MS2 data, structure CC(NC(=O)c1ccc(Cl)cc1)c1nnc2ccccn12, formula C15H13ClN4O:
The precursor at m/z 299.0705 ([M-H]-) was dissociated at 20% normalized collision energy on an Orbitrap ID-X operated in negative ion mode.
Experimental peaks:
Dominant (>30%): 299.070 [C15H12ClN4O-] / 118.041 [C6H4N3-]. Intermediate (5-30%): 180.022 [C9H7ClNO-] / 187.062 [C9H7N4O-].
